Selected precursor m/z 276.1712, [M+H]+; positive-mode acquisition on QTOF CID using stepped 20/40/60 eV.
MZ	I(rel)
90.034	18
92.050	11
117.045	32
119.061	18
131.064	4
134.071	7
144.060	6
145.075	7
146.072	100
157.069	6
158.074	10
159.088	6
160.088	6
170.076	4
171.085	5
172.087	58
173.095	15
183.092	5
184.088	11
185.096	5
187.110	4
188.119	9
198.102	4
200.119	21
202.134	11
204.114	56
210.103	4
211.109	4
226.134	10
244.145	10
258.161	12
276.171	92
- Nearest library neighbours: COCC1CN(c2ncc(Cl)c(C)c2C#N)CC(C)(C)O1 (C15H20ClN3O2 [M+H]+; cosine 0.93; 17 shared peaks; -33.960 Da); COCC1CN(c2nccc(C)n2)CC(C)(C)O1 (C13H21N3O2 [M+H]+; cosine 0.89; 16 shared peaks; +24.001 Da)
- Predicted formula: C15H21N3O2
- The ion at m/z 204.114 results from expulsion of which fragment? C4H8O
- Predicted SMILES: COCC1CN(c2nc(C)ccc2C#N)CC(C)(C)O1
